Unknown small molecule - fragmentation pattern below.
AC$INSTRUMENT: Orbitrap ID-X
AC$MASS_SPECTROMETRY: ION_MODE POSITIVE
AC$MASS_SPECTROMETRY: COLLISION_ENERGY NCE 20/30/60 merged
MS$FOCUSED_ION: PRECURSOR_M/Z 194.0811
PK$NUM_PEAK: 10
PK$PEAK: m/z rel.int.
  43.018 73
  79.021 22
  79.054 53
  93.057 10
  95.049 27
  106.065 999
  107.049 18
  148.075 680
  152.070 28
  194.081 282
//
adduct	[M+H]+
formula	C10H11NO3
name	actarit
smiles	O=C(C)Nc1ccc(CC(=O)O)cc1
